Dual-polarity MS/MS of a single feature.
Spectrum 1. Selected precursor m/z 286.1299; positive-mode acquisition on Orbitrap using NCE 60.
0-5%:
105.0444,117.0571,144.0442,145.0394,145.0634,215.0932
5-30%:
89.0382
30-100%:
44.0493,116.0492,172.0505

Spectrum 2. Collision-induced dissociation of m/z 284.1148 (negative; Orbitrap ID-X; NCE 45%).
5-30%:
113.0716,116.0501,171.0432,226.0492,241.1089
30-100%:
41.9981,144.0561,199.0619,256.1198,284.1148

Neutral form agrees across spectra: 285.1226 from 286.1299 as [M+H]+; 285.1221 from 284.1148 as [M-H]-.
1. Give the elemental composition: C14H15N5O2
2. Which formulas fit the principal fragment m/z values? from the [M+H]+ precursor, 172.0505 C9H6N3O+, 44.0493 C2H6N+
3. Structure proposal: C1(=O)CN(C(=O)c2cn[nH]c2-c2ccncc2)CCCN1
